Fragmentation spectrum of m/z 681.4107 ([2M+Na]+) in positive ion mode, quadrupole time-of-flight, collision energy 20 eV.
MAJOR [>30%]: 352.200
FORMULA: C19H27N3O2
FRAGMENTS: 352.200 C19H27N3NaO2+
RDBE: 8
